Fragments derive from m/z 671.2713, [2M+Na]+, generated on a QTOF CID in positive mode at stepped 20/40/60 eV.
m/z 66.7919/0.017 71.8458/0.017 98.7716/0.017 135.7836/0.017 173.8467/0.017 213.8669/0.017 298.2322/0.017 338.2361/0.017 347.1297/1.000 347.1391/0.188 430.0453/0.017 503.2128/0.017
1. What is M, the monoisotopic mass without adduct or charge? 324.1398
2. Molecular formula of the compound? C15H18F2N4O2
